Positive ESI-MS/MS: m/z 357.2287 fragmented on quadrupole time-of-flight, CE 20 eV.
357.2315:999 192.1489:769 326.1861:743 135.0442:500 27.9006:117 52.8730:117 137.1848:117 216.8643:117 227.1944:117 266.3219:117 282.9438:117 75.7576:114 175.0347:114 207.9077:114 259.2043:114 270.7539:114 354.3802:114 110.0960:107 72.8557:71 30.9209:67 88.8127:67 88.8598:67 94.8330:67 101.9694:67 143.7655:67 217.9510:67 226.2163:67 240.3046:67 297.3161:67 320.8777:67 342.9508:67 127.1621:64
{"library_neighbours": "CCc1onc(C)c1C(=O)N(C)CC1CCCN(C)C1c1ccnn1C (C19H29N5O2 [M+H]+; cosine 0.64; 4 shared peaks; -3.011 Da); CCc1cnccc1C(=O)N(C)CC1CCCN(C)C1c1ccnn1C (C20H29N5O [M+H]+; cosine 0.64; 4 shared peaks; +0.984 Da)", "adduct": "[M+H]+", "formula": "C20H28N4O2", "precursor_ion": "C20H29N4O2+", "fragments": "326.1861 C19H24N3O2+, 192.1489 C11H18N3+, 135.0442 C8H7O2+, 110.0960 C7H12N+", "neutral_losses": "CH5N (methylamine) to 326.1861", "smiles": "C1CCN(C)C(c2cncn2C)C1CN(C)C(=O)c1ccoc1C1CC1"}
